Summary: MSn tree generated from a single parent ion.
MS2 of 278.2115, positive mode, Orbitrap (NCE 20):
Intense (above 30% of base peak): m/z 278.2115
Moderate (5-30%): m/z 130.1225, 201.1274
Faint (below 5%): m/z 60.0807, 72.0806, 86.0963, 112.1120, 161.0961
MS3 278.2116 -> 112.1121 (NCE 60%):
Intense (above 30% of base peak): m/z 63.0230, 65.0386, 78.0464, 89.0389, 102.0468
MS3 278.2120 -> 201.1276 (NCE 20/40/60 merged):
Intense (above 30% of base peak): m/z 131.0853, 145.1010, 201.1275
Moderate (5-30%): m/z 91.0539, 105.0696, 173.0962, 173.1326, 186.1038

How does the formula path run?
C17H28NO2+ -(C10H14O2)-> C7H14N+
C17H28NO2+ -(C3H11NO)-> C14H17O+
{"adduct": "[M+H]+", "formula": "C17H27NO2", "class": "Benzenoids / Indanes", "smiles": "Cc1ccc(OCC(O)C(C)NC(C)C)c2c1CCC2", "name": "Zenidolol"}
